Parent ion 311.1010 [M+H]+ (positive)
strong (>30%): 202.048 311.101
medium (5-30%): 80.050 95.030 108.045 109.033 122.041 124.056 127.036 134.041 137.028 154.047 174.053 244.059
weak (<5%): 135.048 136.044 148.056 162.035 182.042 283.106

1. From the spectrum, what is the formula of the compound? C15H13F3N2O2
2. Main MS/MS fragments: 202.048 C9H7F3NO+; 174.053 C8H7F3N+; 109.033 C6H4FN+; 108.045 C6H6NO+; 95.030 C6H4F+
3. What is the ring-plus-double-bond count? 9
4. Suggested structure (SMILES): O=C(c1cc(C2CC2)no1)N(CC(F)F)c1ccc(F)cc1
5. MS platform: Bruker timsTOF Pro 2
6. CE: 20/40/60 eV combined
7. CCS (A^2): 167.5
